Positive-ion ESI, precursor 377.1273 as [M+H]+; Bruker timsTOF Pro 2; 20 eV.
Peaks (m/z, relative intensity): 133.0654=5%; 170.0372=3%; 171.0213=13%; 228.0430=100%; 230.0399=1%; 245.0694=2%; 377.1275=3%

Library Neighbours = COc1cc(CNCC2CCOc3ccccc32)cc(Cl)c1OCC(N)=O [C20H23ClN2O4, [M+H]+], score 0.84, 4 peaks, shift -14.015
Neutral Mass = 376.1190
Formula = C19H21ClN2O4
Smiles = COc1cc(CNC2c3ccccc3CC2O)cc(Cl)c1OCC(N)=O
